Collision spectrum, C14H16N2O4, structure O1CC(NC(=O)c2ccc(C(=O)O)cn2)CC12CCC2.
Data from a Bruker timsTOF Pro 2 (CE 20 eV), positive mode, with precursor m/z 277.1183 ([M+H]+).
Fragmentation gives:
167.045:100[C7H7N2O3+] 93.070:34[C7H9+] 209.056:33[C9H9N2O4+] 191.045:18[C9H7N2O3+] 150.019:16[C7H4NO3+] 277.118:15[C14H17N2O4+] 111.081:14[C7H11O+] 179.085:8
